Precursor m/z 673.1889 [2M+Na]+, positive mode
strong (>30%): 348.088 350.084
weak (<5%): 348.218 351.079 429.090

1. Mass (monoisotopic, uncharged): 325.0982
2. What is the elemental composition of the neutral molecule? C18H16ClN3O
3. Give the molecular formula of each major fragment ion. 348.088 C18H16ClN3NaO+
4. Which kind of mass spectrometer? Bruker timsTOF Pro 2
5. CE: 20 eV
